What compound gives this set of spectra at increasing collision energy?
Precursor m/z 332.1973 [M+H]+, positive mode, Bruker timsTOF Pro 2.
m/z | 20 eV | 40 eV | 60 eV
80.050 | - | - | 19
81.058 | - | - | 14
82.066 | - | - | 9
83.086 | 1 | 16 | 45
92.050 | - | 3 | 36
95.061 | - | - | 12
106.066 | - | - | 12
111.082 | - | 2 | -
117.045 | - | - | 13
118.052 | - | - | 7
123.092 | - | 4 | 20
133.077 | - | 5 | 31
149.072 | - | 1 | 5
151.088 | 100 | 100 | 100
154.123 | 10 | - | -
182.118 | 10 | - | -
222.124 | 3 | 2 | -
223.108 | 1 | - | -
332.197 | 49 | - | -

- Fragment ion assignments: 154.123 C9H16NO+, 151.088 C8H11N2O+, 133.077 C8H9N2+, 123.092 C7H11N2+, 117.045 C7H5N2+, 106.066 C7H8N+, 95.061 C5H7N2+, 92.050 C6H6N+
- So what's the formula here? C18H25N3O3
- In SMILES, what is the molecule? Cc1ccc2c(n1)OCCN2C(=O)C(C)NC(=O)C1CCCCC1
